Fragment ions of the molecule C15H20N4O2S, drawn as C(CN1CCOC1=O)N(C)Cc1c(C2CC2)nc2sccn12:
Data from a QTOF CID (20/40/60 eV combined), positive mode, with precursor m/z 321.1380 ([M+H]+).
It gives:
BIG PEAKS (>30%): [177.0484 [C9H9N2S+]]
MID-SIZE PEAKS (5-30%): [70.0657 [C4H8N+]	114.0555 [C5H8NO2+]	150.0379	157.0976 [C7H13N2O2+]	165.0487 [C8H9N2S+]]
SMALL PEAKS (<5%): [77.0393	104.0497	111.0018	136.0223	144.0698]
